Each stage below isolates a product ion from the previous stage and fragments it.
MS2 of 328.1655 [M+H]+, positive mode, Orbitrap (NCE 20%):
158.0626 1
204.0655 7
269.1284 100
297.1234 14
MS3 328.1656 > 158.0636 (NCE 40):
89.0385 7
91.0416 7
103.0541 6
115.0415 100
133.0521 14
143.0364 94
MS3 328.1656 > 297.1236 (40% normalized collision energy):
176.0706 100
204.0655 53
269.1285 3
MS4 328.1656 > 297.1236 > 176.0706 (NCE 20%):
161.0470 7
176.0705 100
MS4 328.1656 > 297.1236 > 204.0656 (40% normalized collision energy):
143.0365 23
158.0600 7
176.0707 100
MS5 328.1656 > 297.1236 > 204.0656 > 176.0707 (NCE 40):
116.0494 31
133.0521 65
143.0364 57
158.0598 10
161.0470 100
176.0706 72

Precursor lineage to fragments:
C18H22N3O3+ -(CH5N)-> C17H17N2O3+
Elemental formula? C18H21N3O3. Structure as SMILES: CNC(=O)C1(NC(=O)c2cc3ccccc3c(OC)n2)CCCC1.
